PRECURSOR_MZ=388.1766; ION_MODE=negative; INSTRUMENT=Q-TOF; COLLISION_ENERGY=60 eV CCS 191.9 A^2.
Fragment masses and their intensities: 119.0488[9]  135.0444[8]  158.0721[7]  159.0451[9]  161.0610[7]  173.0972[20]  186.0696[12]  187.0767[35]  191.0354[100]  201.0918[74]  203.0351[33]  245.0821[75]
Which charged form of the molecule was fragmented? [M-H]-
Which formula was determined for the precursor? C21H26NO6-
Lost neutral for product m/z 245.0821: C7H13NO2
So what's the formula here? C21H27NO6
RDBE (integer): 9
Putative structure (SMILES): C(=O)(CCC(C)=CCc1c(O)c2c(c(C)c1OC)COC2=O)N1CCOCC1
Record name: 7-hydroxy-5-methoxy-4-methyl-6-[3-methyl-6-(morpholin-4-yl)-6-oxohex-2-en-1-yl]-1,3-dihydro-2-benzofuran-1-one
